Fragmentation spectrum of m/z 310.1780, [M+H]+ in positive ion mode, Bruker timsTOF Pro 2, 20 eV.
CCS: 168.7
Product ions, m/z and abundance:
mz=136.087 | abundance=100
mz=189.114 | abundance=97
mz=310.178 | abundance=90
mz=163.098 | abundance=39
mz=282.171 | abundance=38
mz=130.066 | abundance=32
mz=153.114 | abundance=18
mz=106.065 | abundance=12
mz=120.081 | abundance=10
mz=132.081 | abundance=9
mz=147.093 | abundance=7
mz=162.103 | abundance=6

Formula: C16H19N7
Smiles: Cc1nc2n(n1)CC(NCc1cn(-c3ccccc3)nn1)CC2
Name: 2-methyl-N-[(1-phenyl-1H-1,2,3-triazol-4-yl)methyl]-5H,6H,7H,8H-[1,2,4]triazolo[1,5-a]pyridin-6-amine
